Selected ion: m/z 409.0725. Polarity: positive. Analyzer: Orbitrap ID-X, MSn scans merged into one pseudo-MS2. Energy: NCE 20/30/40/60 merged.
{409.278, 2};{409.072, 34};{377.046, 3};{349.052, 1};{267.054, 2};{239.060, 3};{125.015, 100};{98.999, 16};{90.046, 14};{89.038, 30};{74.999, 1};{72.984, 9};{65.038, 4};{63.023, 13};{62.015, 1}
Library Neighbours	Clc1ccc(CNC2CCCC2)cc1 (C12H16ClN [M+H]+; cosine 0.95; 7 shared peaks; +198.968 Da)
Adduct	[M+H]+
Neutral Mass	408.0659
Candidate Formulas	C20H13ClF4N2O (-0.1 ppm), C17H17ClN4O4S (-1.7 ppm), C11H20F3N4O3PS2 (-3.5 ppm), C16H14FN4O6P (+4.2 ppm), C15H16ClF3N4O2S (+4.3 ppm); 131 CHNOPSFCl formulas within 5 ppm
Formula	C17H17ClN4O4S
Fragments	377.046 C16H14ClN4O3S+, 125.015 C7H6Cl+, 90.046 C7H6+, 89.038 C7H5+
Neutral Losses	CH4O (methanol) to 377.046
Smiles	COC(=O)C(C)Sc1nc2c(c(=O)[nH]c(=O)n2C)n1Cc1ccccc1Cl
